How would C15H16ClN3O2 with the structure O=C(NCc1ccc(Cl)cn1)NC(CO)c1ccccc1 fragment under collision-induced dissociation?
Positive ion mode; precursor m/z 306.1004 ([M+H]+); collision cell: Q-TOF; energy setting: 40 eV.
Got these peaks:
126.0107 [1.00] 143.0374 [0.18] 103.0543 [0.15]
121.0646 [0.09] 90.0337 [0.05] 169.0160 [0.04]
98.9998 [0.03] 79.0538 [0.03]
CCS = 171.2
